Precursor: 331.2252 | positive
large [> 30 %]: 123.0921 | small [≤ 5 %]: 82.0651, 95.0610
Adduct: [M+H]+
Formula: C17H26N6O
Fragments: 123.0921 C7H11N2+
Groups: methoxy, tertiary amine, pyrrolidine, pyrazole
Smiles: COC1CC(c2nnc3n2CCC3)N(Cc2cn(C)nc2CC)C1
Instrument: Bruker timsTOF Pro 2
Collision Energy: 40 eV
Ccs: 176.0
